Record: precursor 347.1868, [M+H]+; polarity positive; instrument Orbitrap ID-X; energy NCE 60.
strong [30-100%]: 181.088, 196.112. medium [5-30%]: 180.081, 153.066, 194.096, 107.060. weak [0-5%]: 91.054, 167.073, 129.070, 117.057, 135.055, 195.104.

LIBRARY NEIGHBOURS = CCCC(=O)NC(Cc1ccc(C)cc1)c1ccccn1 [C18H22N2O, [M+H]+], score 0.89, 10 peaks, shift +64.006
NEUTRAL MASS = 346.1794
FORMULA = C21H22N4O
RDBE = 13
GROUPS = amide; benzene ring; pyridine; pyrazole
SMILES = Cc1ccc(CC(NC(=O)c2n[nH]c3c2CCC3)c2ccccn2)cc1
